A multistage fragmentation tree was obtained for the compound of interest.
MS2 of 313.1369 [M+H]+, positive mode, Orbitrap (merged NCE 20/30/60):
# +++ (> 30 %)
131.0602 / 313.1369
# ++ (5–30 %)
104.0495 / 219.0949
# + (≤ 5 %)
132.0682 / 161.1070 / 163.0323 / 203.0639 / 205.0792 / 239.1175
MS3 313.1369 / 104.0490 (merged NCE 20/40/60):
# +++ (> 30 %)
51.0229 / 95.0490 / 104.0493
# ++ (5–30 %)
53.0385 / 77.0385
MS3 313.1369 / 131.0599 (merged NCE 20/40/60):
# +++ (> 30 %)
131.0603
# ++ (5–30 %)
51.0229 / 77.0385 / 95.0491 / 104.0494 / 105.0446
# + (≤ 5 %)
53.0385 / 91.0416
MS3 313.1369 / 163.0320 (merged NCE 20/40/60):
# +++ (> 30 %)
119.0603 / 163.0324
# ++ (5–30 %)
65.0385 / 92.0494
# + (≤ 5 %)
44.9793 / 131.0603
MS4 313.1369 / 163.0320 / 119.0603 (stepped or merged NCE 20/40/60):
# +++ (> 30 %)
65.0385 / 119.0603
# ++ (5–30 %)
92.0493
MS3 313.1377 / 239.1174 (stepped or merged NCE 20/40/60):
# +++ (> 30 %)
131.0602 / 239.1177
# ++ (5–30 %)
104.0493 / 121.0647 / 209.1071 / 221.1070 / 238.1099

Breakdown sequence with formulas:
C18H21N2OS+, minus C10H14OS gives C8H7N2+
C18H21N2OS+, minus C10H14O gives C8H7N2S+, minus CS gives C7H7N2+
Question: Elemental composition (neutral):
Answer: C18H20N2OS
Question: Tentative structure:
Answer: Cc1cccc(OCCCSCc2nc3ccccc3[nH]2)c1
